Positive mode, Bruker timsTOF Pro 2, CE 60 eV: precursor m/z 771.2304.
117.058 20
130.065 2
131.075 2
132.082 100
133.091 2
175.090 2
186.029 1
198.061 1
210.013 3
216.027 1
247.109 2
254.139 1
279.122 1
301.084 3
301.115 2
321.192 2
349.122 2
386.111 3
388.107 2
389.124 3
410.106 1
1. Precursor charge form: [2M+H]+
2. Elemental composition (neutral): C19H17ClFN5O
3. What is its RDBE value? 13
4. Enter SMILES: Cc1c(C(=O)NCc2ccc3c(c2)CNC3)nnn1-c1ccc(Cl)cc1F
